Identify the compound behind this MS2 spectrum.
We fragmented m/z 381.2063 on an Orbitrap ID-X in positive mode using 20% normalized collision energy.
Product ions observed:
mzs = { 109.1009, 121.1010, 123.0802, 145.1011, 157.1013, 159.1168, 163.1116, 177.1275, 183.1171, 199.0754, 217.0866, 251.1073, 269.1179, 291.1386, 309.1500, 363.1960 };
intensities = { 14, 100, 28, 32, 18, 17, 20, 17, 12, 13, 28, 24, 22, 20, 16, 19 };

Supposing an [M+H-H2O]+ ion, M works out to 381.2063 + 17.0033 = 398.2096 Da.
Within 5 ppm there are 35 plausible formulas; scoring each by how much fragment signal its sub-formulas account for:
C24H30O5 +0.7 ppm, 100%
C17H30N6O3S -1.1 ppm, 100%
C11H31N10O2PS +1.5 ppm, 94%
C19H31ClN4O3 +2.8 ppm, 91%
C18H31N4O4P +3.3 ppm, 88%
Tied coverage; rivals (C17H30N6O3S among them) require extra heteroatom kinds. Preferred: C24H30O5, +0.7 ppm, RDBE 10.
Candidate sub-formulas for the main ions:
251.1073 C17H15O2+, loss of C7H14O2
217.0866 C13H13O3+, loss of C11H16O
145.1011 C11H13+, loss of C13H16O4
123.0802 C8H11O+, loss of C16H18O3
121.1010 C9H13+, loss of C15H16O4
Annotation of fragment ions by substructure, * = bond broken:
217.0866 *CC1Oc2c(CCCC(=O)O)cccc2C1*
121.1010 *C=CC(*)C(C)CC#CC
The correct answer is beraprost, C24H30O5, SMILES CC#CCC(C)C(O)C=CC1C(O)CC2Oc3c(CCCC(=O)O)cccc3C21.
Compound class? Lipids and lipid-like molecules > Fatty Acyls > Fatty alcohols
